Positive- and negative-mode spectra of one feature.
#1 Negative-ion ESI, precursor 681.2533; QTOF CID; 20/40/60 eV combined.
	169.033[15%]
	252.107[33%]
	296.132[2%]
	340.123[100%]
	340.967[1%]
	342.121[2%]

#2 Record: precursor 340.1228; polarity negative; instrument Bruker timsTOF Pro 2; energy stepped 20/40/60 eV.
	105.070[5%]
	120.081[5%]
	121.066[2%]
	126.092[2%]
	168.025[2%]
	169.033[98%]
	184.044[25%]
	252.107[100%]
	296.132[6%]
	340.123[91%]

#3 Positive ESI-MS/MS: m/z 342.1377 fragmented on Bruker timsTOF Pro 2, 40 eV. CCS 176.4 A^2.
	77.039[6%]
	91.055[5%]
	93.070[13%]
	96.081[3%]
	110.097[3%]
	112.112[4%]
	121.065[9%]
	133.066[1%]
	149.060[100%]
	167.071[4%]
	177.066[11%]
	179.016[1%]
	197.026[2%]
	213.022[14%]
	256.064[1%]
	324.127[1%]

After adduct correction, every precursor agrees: 341.1303 from 681.2533 as [2M-H]-, 341.1301 from 340.1228 as [M-H]-, 341.1304 from 342.1377 as [M+H]+.
{"formula": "C16H23NO5S", "fragments": "from the [M-H]- precursor, 296.132 C15H22NO3S-, 252.107 C13H18NO2S-, 184.044 C8H10NO2S-, 169.033 C8H9O2S-, 105.070 C8H9-", "smiles": "Cc1cc(S(=O)(=O)N2CCCC(C(C)O)C2)cc(C(=O)O)c1C"}
